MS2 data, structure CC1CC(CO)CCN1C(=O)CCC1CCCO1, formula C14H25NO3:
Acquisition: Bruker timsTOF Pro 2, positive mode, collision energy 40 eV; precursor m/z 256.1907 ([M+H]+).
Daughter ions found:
130.1234 1000; 95.0860 748; 81.0706 442; 85.0289 373; 127.0761 332; 112.1131 234; 138.0926 191; 109.0655 151
79.0549 142; 96.0811 122; 93.0704 92; 85.0647 55
CCS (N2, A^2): 161.0
